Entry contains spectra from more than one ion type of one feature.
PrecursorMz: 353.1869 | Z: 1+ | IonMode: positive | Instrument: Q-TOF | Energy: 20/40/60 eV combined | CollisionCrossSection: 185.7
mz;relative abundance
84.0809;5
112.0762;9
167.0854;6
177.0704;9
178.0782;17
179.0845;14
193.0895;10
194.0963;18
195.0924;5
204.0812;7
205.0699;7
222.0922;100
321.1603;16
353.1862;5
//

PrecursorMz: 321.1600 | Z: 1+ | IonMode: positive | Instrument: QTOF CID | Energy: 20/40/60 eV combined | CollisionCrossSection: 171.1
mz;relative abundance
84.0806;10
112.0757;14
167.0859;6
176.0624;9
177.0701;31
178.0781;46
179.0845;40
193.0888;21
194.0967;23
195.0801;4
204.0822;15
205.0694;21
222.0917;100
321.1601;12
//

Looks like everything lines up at 352.1796 from 353.1869 as [M+H]+, 352.1789 from 321.1600 as [M+H-CH3OH]+ neutral.
1. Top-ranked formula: C21H24N2O3
2. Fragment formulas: from the [M+H]+ precursor, 321.1603 C20H21N2O2+; 222.0922 C15H12NO+; 194.0963 C14H12N+; 193.0895 C14H11N+; 112.0762 C6H10NO+
3. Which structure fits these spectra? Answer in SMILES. COC(C(=O)Nc1cccc(CN2CCCCC2=O)c1)c1ccccc1
